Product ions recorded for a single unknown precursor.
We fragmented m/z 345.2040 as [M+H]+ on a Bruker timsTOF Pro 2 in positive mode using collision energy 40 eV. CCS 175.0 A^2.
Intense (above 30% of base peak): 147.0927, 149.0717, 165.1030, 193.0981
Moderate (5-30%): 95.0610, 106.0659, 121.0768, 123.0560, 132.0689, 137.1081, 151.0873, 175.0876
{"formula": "C17H24N6O2", "smiles": "Cn1cc(C(=O)N2CCCC(n3ccnn3)C2)c(C2CCOCC2)n1", "name": "1-[1-methyl-3-(oxan-4-yl)-1H-pyrazole-4-carbonyl]-3-(1H-1,2,3-triazol-1-yl)piperidine"}
